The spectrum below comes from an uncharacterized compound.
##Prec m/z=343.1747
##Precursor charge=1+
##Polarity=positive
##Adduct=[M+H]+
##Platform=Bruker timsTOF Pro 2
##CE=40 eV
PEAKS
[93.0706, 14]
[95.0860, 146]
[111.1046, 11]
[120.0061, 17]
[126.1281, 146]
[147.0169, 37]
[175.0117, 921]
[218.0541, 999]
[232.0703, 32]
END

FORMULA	C16H21F3N4O
SMILES	C12(CCCCC1)CN(C)CCN2C(=O)c1cnc(C(F)(F)F)nc1
